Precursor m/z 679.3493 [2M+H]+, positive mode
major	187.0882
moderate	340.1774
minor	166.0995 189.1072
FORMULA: C18H21N5O2
RDBE: 11
SMILES: COc1ccc(-n2cc(CNC3CC(O)C3n3cccn3)cn2)cc1
INSTRUMENT: Bruker timsTOF Pro 2
COLLISION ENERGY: 40 eV
